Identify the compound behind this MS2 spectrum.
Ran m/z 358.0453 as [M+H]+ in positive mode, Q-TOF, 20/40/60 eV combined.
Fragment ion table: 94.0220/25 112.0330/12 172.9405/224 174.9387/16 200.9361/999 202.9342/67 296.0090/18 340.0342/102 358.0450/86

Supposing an [M+H]+ ion, M works out to 358.0453 - 1.0073 = 357.0380 Da.
Allowing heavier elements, C15H17BrFNO3 fits at +1.2 ppm (RDBE 7).
Subformula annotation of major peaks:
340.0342 C15H16BrFNO2+, loss of water (H2O)
200.9361 C7H3BrFO+, loss of C8H15NO2
172.9405 C6H3BrF+, loss of C9H15NO3
Which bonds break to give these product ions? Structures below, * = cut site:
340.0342 *C(=O)CCC1CCCN(C(=O)c2cc(F)ccc2Br)C1
200.9361 *C(=O)c1cc(F)ccc1Br
172.9405 *c1cc(F)ccc1Br
Solution: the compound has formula C15H17BrFNO3 and SMILES O=C(O)CCC1CCCN(C(=O)c2cc(F)ccc2Br)C1.
Alternative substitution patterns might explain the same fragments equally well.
